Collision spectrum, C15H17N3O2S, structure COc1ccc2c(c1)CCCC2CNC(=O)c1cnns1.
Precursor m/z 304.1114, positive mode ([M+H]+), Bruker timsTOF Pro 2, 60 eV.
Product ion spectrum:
87.0011:100[C2H3N2S+] 145.0652:28[C10H9O+] 91.0542:25[C7H7+] 146.0724:24 160.0878:22 129.0696:21[C10H9+] 131.0498:20[C9H7O+] 117.0707:20[C9H9+] 121.0653:20[C8H9O+] 89.0388:18[C7H5+] 103.0549:18[C8H7+] 115.0549:17[C9H7+] 128.0628:15[C10H8+] 105.0704:11[C8H9+] 159.0800:10[C11H11O+]
CCS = 167.8
